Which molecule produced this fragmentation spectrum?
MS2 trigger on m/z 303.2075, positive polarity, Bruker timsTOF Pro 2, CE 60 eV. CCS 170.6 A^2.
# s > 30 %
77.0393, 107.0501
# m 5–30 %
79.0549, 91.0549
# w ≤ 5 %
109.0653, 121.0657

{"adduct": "[M+H]+", "formula": "C18H26N2O2", "name": "N-cyclopropyl-1-{[2-(propan-2-yloxy)phenyl]methyl}pyrrolidine-2-carboxamide", "smiles": "N1(Cc2ccccc2OC(C)C)CCCC1C(=O)NC1CC1"}
